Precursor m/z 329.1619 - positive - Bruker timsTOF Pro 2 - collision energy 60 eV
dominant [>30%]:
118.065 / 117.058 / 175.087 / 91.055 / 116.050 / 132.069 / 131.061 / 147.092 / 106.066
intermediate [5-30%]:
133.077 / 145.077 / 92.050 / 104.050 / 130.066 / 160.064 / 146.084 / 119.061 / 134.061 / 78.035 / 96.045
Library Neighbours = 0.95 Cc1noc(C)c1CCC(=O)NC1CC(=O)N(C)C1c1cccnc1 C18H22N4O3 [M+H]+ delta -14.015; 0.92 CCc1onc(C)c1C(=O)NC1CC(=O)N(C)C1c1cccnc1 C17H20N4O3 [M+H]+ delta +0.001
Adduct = [M+H]+
Candidate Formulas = C17H20N4O3 (+3.3 ppm), C11H22F2N4O5 (-3.7 ppm), C16H24O7 (+7.4 ppm); 43 CHNOPSFCl formulas within 10 ppm
Formula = C17H20N4O3
Fragments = 175.087 C10H11N2O+, 147.092 C9H11N2+, 132.069 C8H8N2+, 131.061 C8H7N2+, 118.065 C8H8N+, 117.058 C8H7N+, 116.050 C8H6N+, 106.066 C7H8N+
Smiles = Cc1noc(C)c1CC(=O)NC1CC(=O)N(C)C1c1cccnc1
